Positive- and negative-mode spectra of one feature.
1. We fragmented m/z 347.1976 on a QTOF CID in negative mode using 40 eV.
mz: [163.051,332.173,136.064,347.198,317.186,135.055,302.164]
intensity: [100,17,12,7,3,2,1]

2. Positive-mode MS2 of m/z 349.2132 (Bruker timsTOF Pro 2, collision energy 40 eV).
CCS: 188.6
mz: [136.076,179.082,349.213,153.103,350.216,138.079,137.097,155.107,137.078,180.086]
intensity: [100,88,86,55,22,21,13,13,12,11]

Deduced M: 348.2049 from 347.1976 as [M-H]-; 348.2059 from 349.2132 as [M+H]+.
{"formula": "C19H28N2O4", "fragments": "from the [M+H]+ precursor, 179.082 C9H11N2O2+, 153.103 C8H13N2O+, 138.079 C7H10N2O+, 137.097 C9H13O+, 136.076 C8H10NO+", "smiles": "CCc1nc(OC)ccc1NC(=O)CC1CCC2(CCOCC2)CO1"}
